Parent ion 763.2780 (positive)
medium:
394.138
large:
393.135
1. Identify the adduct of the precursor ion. [2M+Na]+
2. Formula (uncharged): C19H19FN4O3
3. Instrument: Bruker timsTOF Pro 2
4. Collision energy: 40 eV
5. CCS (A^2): 269.1
